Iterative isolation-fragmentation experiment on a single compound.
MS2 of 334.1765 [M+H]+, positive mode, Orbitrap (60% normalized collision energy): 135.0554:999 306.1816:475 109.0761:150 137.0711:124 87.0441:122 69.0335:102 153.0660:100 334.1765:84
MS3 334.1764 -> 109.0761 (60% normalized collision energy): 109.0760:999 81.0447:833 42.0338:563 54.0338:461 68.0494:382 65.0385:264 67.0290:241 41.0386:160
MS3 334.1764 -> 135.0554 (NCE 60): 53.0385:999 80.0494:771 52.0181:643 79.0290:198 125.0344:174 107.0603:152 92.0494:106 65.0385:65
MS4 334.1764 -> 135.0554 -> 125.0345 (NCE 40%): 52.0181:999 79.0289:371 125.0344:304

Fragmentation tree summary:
C17H24N3O4+ -(C11H15NO4)-> C6H9N2+
C17H24N3O4+ -(C10H17NO3)-> C7H7N2O+
FORMULA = C17H23N3O4
SMILES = c12ncc(C(=O)N3CCC(C4CCC(C(=O)O)O4)CC3)n1CCC2
